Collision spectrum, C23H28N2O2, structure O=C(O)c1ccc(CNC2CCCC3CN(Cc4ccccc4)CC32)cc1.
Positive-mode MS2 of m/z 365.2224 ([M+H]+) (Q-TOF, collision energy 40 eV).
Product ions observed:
{"mz": [365.2225,214.1598,135.0445,134.0966,122.0961,120.0816,95.0858,91.0545],
 "intensity": [9,26,9,6,12,6,22,100],
 "label": ["C23H29N2O2+","C15H20N+","C8H7O2+","C9H12N+","C8H12N+","C8H10N+","C7H11+","C7H7+"]}
CCS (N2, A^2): 188.0
